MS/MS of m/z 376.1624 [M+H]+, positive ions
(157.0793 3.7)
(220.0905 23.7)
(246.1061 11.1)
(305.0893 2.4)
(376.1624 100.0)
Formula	C18H25N5S2
Smiles	CC(C)c1cc2c(N3CCN(C4=NCC(C)(C)S4)CC3)ncnc2s1
Name	MI-3
Instrument	Orbitrap ID-X
Collision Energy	NCE 20
